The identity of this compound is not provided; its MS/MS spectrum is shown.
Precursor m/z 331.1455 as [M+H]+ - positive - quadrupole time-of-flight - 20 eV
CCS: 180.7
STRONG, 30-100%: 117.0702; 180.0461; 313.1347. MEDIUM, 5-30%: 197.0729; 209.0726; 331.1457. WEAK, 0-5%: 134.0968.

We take [M+H]+, so the intact neutral weighs 331.1455 - 1.0073 = 330.1382 Da.
At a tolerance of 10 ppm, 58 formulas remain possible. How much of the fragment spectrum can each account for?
C18H19FN2O3 +0.8 ppm, 100%
C8H17F3N8O3 +2.0 ppm, 100%
C21H18N2O2 +4.2 ppm, 100%
C10H18N8O5 -5.4 ppm, 100%
Fragments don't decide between C18H19FN2O3 and C21H18N2O2 here. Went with C18H19FN2O3 (+0.8 ppm, RDBE 10).
Annotated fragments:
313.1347 C18H18FN2O2+, loss of water (H2O)
209.0726 C10H10FN2O2+, loss of C8H10O
197.0729 C9H10FN2O2+, loss of C9H10O
180.0461 C9H7FNO2+, loss of C9H13NO
134.0968 C9H12N+, loss of C9H8FNO3
117.0702 C9H9+, loss of C9H11FN2O3
Best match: CC(=O)Nc1ccc(F)c(C(=O)NCC(O)Cc2ccccc2)c1 [C18H19FN2O3]
